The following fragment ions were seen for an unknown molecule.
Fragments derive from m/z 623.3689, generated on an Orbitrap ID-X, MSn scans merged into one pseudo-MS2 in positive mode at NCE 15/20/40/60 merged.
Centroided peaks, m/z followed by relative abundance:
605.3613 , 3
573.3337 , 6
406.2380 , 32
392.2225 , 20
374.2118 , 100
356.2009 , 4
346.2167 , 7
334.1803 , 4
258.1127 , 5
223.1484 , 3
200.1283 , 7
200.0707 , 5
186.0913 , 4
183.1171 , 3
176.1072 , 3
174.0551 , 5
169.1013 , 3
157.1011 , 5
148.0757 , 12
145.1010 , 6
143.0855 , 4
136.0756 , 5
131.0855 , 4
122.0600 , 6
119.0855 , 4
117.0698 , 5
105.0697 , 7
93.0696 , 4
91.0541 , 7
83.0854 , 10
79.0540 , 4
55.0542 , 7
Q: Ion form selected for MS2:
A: [M+H]+
Q: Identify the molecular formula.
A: C36H50N2O7
Q: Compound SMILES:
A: COC1C=CC=CC=CCC(OC(=O)C(C)NC(=O)C2CCCCC2)C(C)C(O)C(C)=CCCc2cc(O)cc(c2)NC(=O)C1
Q: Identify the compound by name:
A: Trienomycin A
Q: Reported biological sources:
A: Streptomyces seoulensis
